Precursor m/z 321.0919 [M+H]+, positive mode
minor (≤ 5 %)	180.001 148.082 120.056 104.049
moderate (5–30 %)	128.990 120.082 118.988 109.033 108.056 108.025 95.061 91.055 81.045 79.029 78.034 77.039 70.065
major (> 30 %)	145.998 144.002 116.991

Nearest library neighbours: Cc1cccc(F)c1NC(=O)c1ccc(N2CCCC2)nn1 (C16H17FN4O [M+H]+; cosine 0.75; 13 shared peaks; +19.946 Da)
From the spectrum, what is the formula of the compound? C15H14ClFN4O
Main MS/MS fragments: 144.002 C6H4ClFN+; 128.990 C6H3ClF+; 109.033 C6H4FN+; 108.025 C6H3FN+; 81.045 C4H5N2+; 79.029 C4H3N2+; 77.039 C6H5+; 70.065 C4H8N+
Informative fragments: 77.039 = phenyl, 70.065 = pyrrolinium (proline/pyrrolidine immonium)
Write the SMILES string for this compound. O=C(Nc1ccc(Cl)c(F)c1)c1ccc(N2CCCC2)nn1
MS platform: Bruker timsTOF Pro 2
Which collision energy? 60 eV
Collision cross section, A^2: 180.4
